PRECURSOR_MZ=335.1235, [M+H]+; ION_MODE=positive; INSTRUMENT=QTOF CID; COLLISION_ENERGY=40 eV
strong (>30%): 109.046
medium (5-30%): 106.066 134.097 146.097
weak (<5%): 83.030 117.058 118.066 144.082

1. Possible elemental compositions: C13H22ClF3O4 (+1.1 ppm), C14H18ClF3N4 (-2.9 ppm), C17H19FN2O2S (+3.3 ppm), C10H16F2N8OS (+7.9 ppm); 77 CHNOPSFCl formulas within 10 ppm
2. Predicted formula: C17H19FN2O2S
3. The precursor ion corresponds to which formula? C17H20FN2O2S+
4. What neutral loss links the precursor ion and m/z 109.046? C10H14N2O2S
5. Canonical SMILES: O=S(=O)(Cc1ccccc1F)NCC1(c2ccccn2)CCC1
